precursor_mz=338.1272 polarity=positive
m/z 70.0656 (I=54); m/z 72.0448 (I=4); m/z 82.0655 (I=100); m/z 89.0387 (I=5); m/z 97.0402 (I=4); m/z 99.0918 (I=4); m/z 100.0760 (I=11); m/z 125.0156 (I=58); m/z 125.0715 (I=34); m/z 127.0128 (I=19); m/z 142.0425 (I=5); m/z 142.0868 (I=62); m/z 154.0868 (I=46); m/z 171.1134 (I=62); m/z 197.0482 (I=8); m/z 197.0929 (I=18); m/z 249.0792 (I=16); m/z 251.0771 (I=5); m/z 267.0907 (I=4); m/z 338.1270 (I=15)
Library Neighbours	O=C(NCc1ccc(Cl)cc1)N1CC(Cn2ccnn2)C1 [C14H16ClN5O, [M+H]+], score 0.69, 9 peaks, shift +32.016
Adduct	[M+H]+
Candidate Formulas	C9H19F4N5O2S (+1.1 ppm), C16H20ClN3O3 (+1.8 ppm), C11H18ClF2N7O (-9.0 ppm), C8H21F2N5O5S (-9.6 ppm); 60 CHNOPSFCl formulas within 10 ppm
Formula	C16H20ClN3O3
Diagnostic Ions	125.0156 = chlorobenzyl
Name	N-[(2-chlorophenyl)methyl]-2-methyl-3-oxo-1-oxa-4,8-diazaspiro[4.5]decane-8-carboxamide
Smiles	CC1OC2(CCN(C(=O)NCc3ccccc3Cl)CC2)NC1=O
Instrument	Bruker timsTOF Pro 2
Collision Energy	20/40/60 eV combined
Ccs	181.9
